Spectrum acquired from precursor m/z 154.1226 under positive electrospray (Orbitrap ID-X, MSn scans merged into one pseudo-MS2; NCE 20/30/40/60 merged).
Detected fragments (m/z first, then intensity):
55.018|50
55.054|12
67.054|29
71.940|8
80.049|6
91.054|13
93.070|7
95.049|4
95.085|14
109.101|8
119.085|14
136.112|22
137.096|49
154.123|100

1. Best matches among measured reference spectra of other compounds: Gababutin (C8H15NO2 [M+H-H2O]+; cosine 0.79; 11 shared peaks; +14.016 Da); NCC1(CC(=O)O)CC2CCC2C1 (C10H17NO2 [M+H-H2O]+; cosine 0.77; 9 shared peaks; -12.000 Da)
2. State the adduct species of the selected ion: [M+H-H2O]+
3. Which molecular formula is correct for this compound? C9H17NO2
4. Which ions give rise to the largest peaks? 137.096 C9H13O+, 136.112 C9H14N+, 119.085 C9H11+, 67.054 C5H7+, 55.018 C3H3O+
5. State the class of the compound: Amino acids, peptides, and analogues
6. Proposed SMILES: NCC1(CC(=O)O)CCCCC1
7. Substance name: gabapentin
